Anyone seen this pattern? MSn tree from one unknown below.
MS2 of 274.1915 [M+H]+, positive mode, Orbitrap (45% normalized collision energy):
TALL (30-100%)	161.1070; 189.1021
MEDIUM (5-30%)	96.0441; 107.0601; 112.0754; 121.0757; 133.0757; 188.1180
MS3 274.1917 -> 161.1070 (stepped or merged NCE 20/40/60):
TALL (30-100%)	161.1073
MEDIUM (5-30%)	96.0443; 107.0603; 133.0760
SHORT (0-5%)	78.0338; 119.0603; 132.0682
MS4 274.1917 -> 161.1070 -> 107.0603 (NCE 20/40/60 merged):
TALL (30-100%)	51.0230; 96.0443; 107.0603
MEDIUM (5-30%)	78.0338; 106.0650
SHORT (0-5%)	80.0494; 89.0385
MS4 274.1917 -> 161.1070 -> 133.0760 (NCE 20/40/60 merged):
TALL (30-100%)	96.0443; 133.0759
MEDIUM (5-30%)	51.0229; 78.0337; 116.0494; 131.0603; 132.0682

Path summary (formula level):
C16H24N3O+ -(C6H11NO)-> C10H13N2+ -(C4H6)-> C6H7N2+
C16H24N3O+ -(C6H11NO)-> C10H13N2+ -(C2H4)-> C8H9N2+
- Which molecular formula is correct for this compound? C16H23N3O
- Please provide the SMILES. O=C(NC1CCCC1)C1CCCN(c2ccccn2)C1
